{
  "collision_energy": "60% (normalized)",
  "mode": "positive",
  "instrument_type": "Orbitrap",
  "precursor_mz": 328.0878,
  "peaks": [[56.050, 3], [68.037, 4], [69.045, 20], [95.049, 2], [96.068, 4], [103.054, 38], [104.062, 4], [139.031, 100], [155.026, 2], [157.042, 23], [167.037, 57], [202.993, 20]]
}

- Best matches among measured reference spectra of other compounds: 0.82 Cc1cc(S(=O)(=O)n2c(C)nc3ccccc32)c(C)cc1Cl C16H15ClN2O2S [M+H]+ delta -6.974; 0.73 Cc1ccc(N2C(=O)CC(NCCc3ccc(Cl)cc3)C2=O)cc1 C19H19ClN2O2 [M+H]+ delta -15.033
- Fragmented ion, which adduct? [M+H]+
- Which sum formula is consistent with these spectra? C14H18ClN3O2S
- Which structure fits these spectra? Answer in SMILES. Cc1cc(S(=O)(=O)NCCCn2ccnc2)c(C)cc1Cl
